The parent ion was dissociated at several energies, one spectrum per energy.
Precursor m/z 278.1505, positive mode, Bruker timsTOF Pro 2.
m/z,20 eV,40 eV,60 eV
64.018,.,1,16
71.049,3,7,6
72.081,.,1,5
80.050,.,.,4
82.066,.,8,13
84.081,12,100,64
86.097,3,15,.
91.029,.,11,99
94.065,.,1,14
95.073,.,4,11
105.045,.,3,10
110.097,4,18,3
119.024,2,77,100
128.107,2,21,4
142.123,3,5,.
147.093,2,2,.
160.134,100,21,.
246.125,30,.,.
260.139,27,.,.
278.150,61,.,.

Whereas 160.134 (C8H18NO2+) is the most intense fragment under gentle conditions, 119.024 (C6H3N2O+) prevails under harsh ones.
{"adduct": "[M+H]+", "fragments": "260.139 C14H18N3O2+, 246.125 C13H16N3O2+, 160.134 C8H18NO2+, 128.107 C7H14NO+, 119.024 C6H3N2O+, 110.097 C7H12N+, 95.073 C6H9N+, 94.065 C6H8N+", "formula": "C14H19N3O3", "smiles": "COCC1CN(C(=O)c2cc(C#N)c[nH]2)CC(C)(C)O1", "name": "5-[6-(methoxymethyl)-2,2-dimethylmorpholine-4-carbonyl]-1H-pyrrole-3-carbonitrile"}
